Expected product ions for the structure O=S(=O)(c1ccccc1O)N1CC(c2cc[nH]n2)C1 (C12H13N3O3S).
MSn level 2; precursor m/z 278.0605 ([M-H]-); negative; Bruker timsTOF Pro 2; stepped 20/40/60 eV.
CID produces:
# +++ over 30%
93.034 [C6H5O-]; 156.996 [C6H5O3S-]; 278.061 [C12H12N3O3S-]
# ++ 5 to 30%
108.021; 153.996 [C6H4NO2S-]; 172.007 [C6H6NO3S-]; 184.007 [C7H6NO3S-]
# + up to 5%
92.026; 198.023 [C8H8NO3S-]
Ion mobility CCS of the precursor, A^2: 155.3
